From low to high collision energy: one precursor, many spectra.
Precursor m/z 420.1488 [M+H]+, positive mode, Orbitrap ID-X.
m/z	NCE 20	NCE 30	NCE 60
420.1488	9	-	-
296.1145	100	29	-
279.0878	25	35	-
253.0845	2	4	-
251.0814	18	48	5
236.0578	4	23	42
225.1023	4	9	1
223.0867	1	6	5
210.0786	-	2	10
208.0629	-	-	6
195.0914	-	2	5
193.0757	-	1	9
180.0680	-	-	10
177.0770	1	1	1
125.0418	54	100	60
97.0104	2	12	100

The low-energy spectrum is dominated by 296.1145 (C15H14N5O2+), the high-energy spectrum by 97.0104 (C5H5S+).
Q: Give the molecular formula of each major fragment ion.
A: 296.1145 C15H14N5O2+, 279.0878 C15H11N4O2+, 125.0418 C7H9S+, 97.0104 C5H5S+
Q: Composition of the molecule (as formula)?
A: C22H21N5O2S
Q: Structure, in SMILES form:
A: CCC(NC(=O)c1nnn(-c2ccccc2OC)c1-c1ccccn1)c1cccs1
